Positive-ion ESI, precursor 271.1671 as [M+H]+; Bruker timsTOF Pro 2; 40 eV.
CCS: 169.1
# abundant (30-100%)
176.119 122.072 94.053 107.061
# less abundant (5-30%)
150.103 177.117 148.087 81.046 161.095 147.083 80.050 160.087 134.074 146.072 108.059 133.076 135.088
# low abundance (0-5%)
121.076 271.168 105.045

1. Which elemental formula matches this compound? C14H18N6
2. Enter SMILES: C1CN(c2ccnnc2)CCN1c1nc(C)cnc1C
